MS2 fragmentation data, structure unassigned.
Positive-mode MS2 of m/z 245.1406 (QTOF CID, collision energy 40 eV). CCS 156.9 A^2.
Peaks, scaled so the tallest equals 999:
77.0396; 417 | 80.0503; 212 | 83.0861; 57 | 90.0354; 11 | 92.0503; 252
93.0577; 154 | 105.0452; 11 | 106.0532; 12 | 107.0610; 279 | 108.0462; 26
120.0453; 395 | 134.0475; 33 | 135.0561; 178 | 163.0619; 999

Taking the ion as [M+H]+, the neutral mass is 245.1406 - 1.0073 = 244.1333 Da.
Mass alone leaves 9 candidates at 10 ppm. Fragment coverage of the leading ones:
C10H17FN4O2 -0.9 ppm, 47%
C5H18ClFN8 +2.6 ppm, 56%
C11H21N2O2P -3.0 ppm, 46%
C13H16N4O +3.7 ppm, 100%
The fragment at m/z 83.0861 argues against C5H18ClFN8, since only C13H16N4O gives a fit, namely C6H11+.
Most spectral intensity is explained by C13H16N4O; it sits at +3.7 ppm with RDBE 8.
Main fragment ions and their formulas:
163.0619 C7H7N4O+, loss of C6H10
83.0861 C6H11+, loss of C7H6N4O
77.0396 C6H5+, loss of C7H12N4O; phenyl
ID: O=c1n(CC2CCCC2)nnn1-c1ccccc1  FORMULA: C13H16N4O
Isomers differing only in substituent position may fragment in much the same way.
